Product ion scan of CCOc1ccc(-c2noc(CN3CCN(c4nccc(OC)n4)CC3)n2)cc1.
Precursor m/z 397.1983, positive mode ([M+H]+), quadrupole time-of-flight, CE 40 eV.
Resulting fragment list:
abundant, >30%: m/z 152.082 [C7H10N3O+] 178.098 [C9H12N3O+] 207.125 [C10H15N4O+]
less abundant, 5-30%: m/z 82.065 [C5H8N+] 126.067 [C5H8N3O+] 176.082 [C9H10N3O+]
low abundance, <5%: m/z 109.040 [C5H5N2O+] 138.067 [C6H8N3O+] 150.067 [C7H8N3O+] 164.083 [C8H10N3O+] 166.090 192.102
CCS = 192.1
